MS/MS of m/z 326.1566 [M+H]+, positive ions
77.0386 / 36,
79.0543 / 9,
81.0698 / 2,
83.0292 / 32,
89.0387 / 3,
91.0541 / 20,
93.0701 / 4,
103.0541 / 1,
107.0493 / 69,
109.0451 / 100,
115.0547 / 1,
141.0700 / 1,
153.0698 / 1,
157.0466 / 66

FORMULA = C17H21F2NO3
FRAGMENTS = 157.0466 C8H7F2O+; 109.0451 C7H6F+; 107.0493 C7H7O+
DIAGNOSTIC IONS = 91.0541 = benzyl/tropylium, 77.0386 = phenyl
NAME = N-{[3-(difluoromethoxy)phenyl]methyl}-N-methyl-6-oxaspiro[2.5]octane-1-carboxamide
SMILES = CN(Cc1cccc(OC(F)F)c1)C(=O)C1CC12CCOCC2
INSTRUMENT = Bruker timsTOF Pro 2
COLLISION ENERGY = 60 eV
CCS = 169.1
